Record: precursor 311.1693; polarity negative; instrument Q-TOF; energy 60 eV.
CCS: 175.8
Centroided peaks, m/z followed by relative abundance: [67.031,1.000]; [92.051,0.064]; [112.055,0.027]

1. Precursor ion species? [M-H]-
2. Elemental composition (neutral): C15H22F2N4O
3. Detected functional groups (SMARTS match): urea, piperidine, imidazole
4. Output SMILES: O=C(NC1CCC(F)(F)CC1)N1CCC(n2ccnc2)CC1
